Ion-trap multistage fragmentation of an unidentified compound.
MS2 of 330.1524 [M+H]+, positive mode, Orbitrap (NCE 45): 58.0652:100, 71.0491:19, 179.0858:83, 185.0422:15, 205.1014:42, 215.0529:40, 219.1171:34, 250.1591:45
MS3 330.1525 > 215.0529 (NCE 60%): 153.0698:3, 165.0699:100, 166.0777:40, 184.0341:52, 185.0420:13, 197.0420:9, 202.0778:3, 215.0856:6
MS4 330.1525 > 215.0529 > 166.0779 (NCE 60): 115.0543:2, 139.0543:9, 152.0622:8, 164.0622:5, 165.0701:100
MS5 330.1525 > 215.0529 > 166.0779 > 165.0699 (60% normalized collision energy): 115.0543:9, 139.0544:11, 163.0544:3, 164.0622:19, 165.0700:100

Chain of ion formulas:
C19H24NO2S+ -(C6H13NO)-> C13H11OS+ -(HOS)-> C13H10+ -(H)-> C13H9+
What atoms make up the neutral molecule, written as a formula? C19H23NO2S. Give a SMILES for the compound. CN(C)CCCC1c2ccccc2-c2ccccc2CS1(=O)=O.
